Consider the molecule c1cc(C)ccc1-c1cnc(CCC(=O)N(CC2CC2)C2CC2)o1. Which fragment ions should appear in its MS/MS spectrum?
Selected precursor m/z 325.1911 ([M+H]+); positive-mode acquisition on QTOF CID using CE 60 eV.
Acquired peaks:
picco 117.0704 int. 100
picco 115.0548 int. 27
picco 91.0546 int. 17 C7H7+
picco 119.0498 int. 13 C8H7O+
picco 172.0764 int. 6 C11H10NO+
picco 131.0863 int. 3
CCS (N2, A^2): 185.6
